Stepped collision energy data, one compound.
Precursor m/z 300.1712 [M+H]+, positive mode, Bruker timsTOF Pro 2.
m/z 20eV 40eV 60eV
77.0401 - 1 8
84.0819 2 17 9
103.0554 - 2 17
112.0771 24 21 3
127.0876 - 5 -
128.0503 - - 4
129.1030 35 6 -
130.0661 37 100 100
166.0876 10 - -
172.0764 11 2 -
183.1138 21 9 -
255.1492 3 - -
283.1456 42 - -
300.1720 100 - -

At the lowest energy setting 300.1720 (C17H22N3O2+) is the base peak; at the highest, 130.0661 (C9H8N+) is.
1. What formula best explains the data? C17H21N3O2
2. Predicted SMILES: NC(=O)C1CCCN(C(=O)CCn2ccc3ccccc32)C1
3. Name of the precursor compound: 1-[3-(1H-indol-1-yl)propanoyl]piperidine-3-carboxamide
